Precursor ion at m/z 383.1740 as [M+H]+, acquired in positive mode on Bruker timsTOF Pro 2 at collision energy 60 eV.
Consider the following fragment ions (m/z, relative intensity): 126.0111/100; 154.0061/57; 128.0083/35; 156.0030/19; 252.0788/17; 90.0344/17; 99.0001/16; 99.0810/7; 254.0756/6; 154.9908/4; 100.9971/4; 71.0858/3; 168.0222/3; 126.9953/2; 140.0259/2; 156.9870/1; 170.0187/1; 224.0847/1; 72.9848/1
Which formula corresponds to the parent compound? C19H27ClN2O4. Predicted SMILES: CCC(C)N(CC(=O)O)C(=O)c1cc(NC(=O)CC(C)(C)C)ccc1Cl. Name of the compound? 2-[N-(butan-2-yl)-1-[2-chloro-5-(3,3-dimethylbutanamido)phenyl]formamido]acetic acid.
